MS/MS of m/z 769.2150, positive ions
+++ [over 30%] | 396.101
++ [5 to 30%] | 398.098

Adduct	[2M+Na]+
Neutral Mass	373.1115
Formula	C17H24ClNO4S
Fragments	396.101 C17H24ClNNaO4S+
Instrument	Bruker timsTOF Pro 2
Collision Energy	20 eV
Ccs	259.4
